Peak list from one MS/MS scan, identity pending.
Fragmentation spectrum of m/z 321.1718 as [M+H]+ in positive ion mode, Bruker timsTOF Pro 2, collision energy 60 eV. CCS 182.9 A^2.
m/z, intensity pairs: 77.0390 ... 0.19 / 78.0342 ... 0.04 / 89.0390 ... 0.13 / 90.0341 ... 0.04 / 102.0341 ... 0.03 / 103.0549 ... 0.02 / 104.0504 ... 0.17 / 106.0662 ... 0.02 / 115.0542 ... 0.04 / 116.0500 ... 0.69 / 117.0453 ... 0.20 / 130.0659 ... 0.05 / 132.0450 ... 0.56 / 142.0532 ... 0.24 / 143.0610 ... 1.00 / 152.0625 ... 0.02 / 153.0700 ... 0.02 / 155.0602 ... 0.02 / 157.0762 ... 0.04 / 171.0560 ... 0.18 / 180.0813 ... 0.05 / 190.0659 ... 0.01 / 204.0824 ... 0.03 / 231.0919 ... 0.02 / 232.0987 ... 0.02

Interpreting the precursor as [M+H]+ gives M = 321.1718 - 1.0073, i.e. 320.1645 Da.
The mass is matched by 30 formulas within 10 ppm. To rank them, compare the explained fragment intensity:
C19H20N4O +2.5 ppm, 100%
C16H21FN4O2 -1.0 ppm, 98%
C17H25N2O2P -2.6 ppm, 97%
C16H24N4OS -8.0 ppm, 97%
C18H25ClN2O -3.2 ppm, 91%
Fragment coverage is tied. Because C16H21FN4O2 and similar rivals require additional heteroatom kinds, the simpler C19H20N4O is chosen (+2.5 ppm; RDBE 12).
Annotated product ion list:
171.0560 C10H7N2O+, loss of C9H14N2
143.0610 C9H7N2+, loss of C10H14N2O
142.0532 C9H6N2+, loss of C10H15N2O
132.0450 C8H6NO+, loss of C11H15N3
117.0453 C7H5N2+, loss of C12H16N2O
116.0500 C8H6N+, loss of C11H15N3O
77.0390 C6H5+, loss of C13H16N4O; phenyl
Annotated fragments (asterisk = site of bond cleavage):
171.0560 *C(=O)c1cccc(-n2cccn2)c1
143.0610 *c1cccc(-n2cccn2)c1
142.0532 *c1cccc(-n2cccn2)c1
132.0450 *Cc1ccccc1NC(*)=O
We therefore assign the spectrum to c1ccc(CNCC)c(NC(=O)c2cccc(-n3cccn3)c2)c1, a compound of formula C19H20N4O.
